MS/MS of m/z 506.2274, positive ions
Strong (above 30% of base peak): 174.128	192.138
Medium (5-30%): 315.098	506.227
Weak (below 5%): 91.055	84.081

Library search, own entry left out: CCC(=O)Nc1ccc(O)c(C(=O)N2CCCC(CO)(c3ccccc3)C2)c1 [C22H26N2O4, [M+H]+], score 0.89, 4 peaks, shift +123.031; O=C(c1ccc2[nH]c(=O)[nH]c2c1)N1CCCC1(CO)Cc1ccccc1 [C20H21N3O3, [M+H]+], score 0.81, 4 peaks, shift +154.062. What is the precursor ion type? [M+H]+. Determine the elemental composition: C28H31N3O6. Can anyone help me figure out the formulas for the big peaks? 315.098 C16H15N2O5+, 192.138 C12H18NO+, 174.128 C12H16N+. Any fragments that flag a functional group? 91.055 = benzyl/tropylium. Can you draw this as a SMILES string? COC(=O)C1=C(C)NC(C)=C(C(=O)OC2CCCN(Cc3ccccc3)C2)C1c1cccc([N+](=O)[O-])c1. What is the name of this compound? Benidipine. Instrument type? Orbitrap ID-X. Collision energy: 20% (normalized).
